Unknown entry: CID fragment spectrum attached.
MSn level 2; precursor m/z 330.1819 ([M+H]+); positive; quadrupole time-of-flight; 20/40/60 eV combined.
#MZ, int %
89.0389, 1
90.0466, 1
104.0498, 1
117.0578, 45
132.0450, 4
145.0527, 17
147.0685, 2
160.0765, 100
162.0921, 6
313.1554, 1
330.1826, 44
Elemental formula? C18H23N3O3
Which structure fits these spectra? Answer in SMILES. COc1ccc2c(ccn2CC(=O)N2CCC(CC(N)=O)CC2)c1
Proper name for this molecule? 2-{1-[2-(5-methoxy-1H-indol-1-yl)acetyl]piperidin-4-yl}acetamide
